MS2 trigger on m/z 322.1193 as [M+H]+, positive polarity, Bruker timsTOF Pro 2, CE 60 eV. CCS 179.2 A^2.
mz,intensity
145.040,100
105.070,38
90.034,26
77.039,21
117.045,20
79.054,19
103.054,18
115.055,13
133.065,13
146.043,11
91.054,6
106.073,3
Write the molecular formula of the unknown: C18H15N3O3. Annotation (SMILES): O=C(NC1c2ccccc2CC1O)c1nc2ccccc2c(=O)[nH]1.
